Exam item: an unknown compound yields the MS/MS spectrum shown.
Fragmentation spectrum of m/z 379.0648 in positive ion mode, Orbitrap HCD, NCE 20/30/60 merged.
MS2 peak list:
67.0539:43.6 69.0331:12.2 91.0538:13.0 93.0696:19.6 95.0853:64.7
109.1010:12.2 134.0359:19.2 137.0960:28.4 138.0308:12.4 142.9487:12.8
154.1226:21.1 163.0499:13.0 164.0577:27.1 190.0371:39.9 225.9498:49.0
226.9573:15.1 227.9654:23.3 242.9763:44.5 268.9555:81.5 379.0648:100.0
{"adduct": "[M+H]+", "fragments": "268.9555 C9H6BrN2O3+; 225.9498 C8H5BrNO2+; 95.0853 C7H11+", "formula": "C17H19BrN2O3", "smiles": "CC12CCCCC1C2C(=O)NN=Cc1cc2c(cc1Br)OCO2"}
